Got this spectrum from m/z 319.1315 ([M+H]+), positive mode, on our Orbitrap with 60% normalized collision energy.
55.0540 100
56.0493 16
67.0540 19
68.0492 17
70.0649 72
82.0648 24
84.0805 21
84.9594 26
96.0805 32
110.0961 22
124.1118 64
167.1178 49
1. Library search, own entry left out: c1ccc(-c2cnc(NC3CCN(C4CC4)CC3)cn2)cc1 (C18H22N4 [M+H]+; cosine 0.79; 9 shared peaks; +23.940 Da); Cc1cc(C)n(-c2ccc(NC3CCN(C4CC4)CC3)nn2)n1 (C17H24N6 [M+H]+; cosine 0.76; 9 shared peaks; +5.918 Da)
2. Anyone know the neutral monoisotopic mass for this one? 318.1247
3. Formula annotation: C16H19ClN4O
4. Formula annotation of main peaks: 124.1118 C8H14N+, 70.0649 C4H8N+, 55.0540 C4H7+
5. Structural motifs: tertiary amine; benzene ring; piperidine; aryl chloride
6. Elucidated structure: C1CC(Nc2nnc(-c3cccc(Cl)c3)o2)CCN1C1CC1
